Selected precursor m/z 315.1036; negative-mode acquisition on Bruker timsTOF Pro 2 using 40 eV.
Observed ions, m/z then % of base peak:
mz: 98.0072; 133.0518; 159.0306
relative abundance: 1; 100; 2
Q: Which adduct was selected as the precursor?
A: [M-H]-
Q: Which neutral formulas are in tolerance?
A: C11H25O6PS (-0.2 ppm), C14H16N6OS (+0.8 ppm), C9H20N2O10 (-2.9 ppm), C16H14F2N4O (-8.5 ppm); 58 CHNOPSFCl formulas within 10 ppm
Q: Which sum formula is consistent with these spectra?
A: C14H16N6OS
Q: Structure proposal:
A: CC(C)(NC(=O)Nc1nnc2ccccn12)c1nc(C)cs1
